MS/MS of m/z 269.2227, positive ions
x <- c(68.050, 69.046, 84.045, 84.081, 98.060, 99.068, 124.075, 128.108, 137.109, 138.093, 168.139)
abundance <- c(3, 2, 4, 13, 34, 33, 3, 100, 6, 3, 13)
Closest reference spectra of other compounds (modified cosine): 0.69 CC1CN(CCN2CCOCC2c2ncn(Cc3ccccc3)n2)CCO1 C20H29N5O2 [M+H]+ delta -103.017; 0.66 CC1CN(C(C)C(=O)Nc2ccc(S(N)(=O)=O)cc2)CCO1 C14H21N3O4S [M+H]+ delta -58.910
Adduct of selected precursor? [M+H]+
Which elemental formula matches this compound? C15H28N2O2
What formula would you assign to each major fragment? 168.139 C10H18NO+; 137.109 C8H13N2+; 128.108 C7H14NO+; 99.068 C5H9NO+; 98.060 C5H8NO+; 84.081 C5H10N+; 84.045 C4H6NO+; 68.050 C4H6N+
Degree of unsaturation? 3
Annotated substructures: amide
Proposed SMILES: CCC(C)C(=O)NCCN(C(=O)C(C)CC)C1CC1
Which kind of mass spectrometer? Bruker timsTOF Pro 2
CE: 60 eV
Collision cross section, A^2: 168.6
